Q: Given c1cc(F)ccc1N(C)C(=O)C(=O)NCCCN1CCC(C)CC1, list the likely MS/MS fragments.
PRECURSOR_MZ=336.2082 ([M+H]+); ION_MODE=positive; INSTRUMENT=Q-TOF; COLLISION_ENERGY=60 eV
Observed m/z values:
70.0653 68 C4H8N+
77.0385 22 C6H5+
83.0292 43
84.0811 21 C5H10N+
95.0298 45 C6H4F+
96.0371 74 C6H5F+
96.0808 23 C6H10N+
97.0452 76 C6H6F+
98.0968 76 C6H12N+
100.1125 57 C6H14N+
111.0244 41
111.0481 35 C6H6FN+
112.1125 451 C7H14N+
113.0714 85 C5H9N2O+
124.0562 999 C7H7FN+
137.0276 47 C7H4FNO+
138.1284 78 C9H16N+
140.1441 59 C9H18N+
152.0512 226 C8H7FNO+
183.1498 261 C10H19N2O+
Ion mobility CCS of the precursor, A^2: 174.9
